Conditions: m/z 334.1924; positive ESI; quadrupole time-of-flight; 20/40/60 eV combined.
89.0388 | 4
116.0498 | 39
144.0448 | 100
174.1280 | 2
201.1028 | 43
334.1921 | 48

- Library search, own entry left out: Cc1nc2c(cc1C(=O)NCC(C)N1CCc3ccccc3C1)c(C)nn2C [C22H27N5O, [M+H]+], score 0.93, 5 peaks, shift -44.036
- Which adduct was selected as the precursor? [M+H]+
- Elemental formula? C21H23N3O
- Fragment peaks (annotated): 201.1028 C12H13N2O+; 144.0448 C9H6NO+; 116.0498 C8H6N+
- SMILES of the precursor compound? O=C(NCCCN1CCc2ccccc2C1)c1ccc2cc[nH]c2c1
